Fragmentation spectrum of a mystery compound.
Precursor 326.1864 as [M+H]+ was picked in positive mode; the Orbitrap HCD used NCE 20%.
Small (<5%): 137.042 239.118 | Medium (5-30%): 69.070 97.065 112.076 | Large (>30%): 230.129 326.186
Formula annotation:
C19H23N3O2
Putative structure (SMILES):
O=C(C1CCCC1)N1CCC(c2noc(-c3ccccc3)n2)CC1
Best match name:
1-CYCLOPENTANECARBONYL-4-(5-PHENYL-1,2,4-OXADIAZOL-3-YL)PIPERIDINE
